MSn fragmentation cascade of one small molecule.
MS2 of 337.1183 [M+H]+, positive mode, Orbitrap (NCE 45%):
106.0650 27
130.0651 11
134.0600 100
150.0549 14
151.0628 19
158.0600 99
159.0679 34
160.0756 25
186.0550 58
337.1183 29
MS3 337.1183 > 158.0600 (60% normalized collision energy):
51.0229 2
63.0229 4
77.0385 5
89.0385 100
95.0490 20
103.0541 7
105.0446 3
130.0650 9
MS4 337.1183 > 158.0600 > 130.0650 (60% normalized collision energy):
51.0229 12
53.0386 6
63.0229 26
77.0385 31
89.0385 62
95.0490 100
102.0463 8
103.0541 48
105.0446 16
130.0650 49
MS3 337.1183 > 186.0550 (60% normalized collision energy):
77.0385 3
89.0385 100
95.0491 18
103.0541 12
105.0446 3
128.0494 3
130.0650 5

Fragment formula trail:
C19H17N2O4+ -(C9H9NO3)-> C10H8NO+ -(CO)-> C9H8N+
C19H17N2O4+ -(C8H9NO2)-> C11H8NO2+
Formula: C19H16N2O4
Smiles: Cn1c(=O)cc(C(=O)Nc2ccc3c(c2)OCCO3)c2ccccc21
Name: CeMMEC13
